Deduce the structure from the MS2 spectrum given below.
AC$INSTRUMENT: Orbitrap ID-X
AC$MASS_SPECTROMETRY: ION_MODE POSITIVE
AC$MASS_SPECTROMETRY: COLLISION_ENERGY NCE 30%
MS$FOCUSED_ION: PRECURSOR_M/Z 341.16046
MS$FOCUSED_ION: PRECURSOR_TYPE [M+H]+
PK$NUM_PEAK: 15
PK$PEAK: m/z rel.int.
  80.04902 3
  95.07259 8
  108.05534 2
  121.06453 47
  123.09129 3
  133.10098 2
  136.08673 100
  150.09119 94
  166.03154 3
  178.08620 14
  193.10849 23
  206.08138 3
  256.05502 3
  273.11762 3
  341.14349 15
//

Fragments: 150.09119 C9H12NO+; 136.08673 C7H10N3+; 121.06453 C8H9O+
Formula: C18H20N4O3
Rdbe: 11
Smiles: CCn1cccc1-c1noc(CNC(=O)Cc2ccc(OC)cc2)n1
Name: N-((3-(1-ethyl-1H-pyrrol-2-yl)-1,2,4-oxadiazol-5-yl)methyl)-2-(4-methoxyphenyl)acetamide
